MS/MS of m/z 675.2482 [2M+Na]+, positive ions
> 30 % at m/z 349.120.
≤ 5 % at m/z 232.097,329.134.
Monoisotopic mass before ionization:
326.1300
What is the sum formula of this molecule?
C15H22N2O4S
What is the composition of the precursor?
C30H44N4NaO8S2+
Double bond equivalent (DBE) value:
6
Substructures:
amide, sulfonamide, benzene ring, piperidine
Structure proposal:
CC1CCCC(C)N1C(=O)COc1ccc(S(N)(=O)=O)cc1
Instrument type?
Bruker timsTOF Pro 2
Collision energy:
60 eV
CCS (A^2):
245.2
